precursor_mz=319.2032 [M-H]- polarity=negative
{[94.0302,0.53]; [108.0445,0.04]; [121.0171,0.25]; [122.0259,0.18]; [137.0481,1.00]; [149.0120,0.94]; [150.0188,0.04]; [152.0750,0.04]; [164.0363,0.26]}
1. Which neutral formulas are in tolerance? C18H28N2O3 (+1.5 ppm), C16H30F2N2S (+2.2 ppm), C16H25FN6 (-6.2 ppm); 16 CHNOPSFCl formulas within 10 ppm
2. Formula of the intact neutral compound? C18H28N2O3
3. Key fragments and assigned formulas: 164.0363 C8H6NO3-; 137.0481 C7H7NO2-; 108.0445 C6H6NO-; 94.0302 C5H4NO-
4. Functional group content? amide; methoxy; secondary amine; benzene ring
5. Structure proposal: COc1cc(NC(=O)CNC2CCC(C)C(C)C2)cc(OC)c1
6. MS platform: Bruker timsTOF Pro 2
7. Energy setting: 60 eV
8. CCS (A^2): 188.9
